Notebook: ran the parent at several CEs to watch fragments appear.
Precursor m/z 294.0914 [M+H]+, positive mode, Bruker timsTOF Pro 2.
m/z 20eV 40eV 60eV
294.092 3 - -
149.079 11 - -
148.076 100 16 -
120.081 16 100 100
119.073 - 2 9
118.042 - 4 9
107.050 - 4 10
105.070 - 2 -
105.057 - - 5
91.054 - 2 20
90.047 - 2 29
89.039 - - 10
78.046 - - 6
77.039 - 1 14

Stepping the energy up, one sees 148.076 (C9H10NO+) lose its lead to 120.081 (C8H10N+).
formula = C13H15N3O3S
smiles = CNC(=O)c1ccc(Cn2ccnc2S(C)(=O)=O)cc1
